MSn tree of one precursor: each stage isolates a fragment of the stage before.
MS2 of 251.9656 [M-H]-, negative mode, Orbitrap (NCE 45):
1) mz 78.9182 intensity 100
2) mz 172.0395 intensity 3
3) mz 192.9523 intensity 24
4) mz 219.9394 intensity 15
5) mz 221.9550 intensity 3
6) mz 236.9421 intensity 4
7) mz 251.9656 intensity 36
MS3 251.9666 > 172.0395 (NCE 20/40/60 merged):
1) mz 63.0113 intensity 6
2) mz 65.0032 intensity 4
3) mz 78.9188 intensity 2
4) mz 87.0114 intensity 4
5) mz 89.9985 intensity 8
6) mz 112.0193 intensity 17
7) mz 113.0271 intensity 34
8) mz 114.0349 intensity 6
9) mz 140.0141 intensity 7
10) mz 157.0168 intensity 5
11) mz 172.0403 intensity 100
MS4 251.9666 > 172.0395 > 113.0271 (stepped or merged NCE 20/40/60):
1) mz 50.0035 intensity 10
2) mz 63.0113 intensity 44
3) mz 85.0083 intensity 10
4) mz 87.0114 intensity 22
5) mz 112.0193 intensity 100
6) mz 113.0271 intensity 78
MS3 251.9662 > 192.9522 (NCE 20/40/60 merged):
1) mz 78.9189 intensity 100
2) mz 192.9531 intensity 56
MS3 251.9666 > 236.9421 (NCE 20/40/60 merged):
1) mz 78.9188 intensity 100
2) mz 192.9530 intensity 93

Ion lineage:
C10H7BrNO2- -(BrH)-> C10H6NO2- -(C2H3O2)-> C8H3N-
C10H7BrNO2- -(C2H3O2)-> C8H4BrN-
C10H7BrNO2- -(CH3)-> C9H4BrNO2-
Based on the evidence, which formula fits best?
C10H8BrNO2
Proposed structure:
COC(=O)c1c[nH]c2cc(Br)ccc12
Proposed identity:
Methyl 6-bromo-1H-indole-3-carboxylate
